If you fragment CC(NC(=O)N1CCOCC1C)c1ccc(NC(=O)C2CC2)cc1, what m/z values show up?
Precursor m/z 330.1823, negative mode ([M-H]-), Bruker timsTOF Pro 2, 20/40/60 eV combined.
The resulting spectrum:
s, >30%: m/z 143.0831,186.0923
m, 5-30%: m/z 118.0660,330.1823
CCS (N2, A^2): 196.0
